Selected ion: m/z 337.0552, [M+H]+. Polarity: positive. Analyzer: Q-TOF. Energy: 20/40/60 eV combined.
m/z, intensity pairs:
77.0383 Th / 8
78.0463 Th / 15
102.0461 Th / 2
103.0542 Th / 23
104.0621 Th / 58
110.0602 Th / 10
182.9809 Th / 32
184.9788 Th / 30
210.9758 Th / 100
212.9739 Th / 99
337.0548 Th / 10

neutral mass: 336.0473
precursor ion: C15H18BrN2O2+
fragments: 210.9758 C9H8BrO+; 182.9809 C8H8Br+; 104.0621 C8H8+
diagnostic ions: 77.0383 = phenyl
formula: C15H17BrN2O2
rdbe: 8
groups: amide, benzene ring, aryl bromide
smiles: Cc1cc(C(=O)NCc2nc(C)c(C)o2)c(C)cc1Br
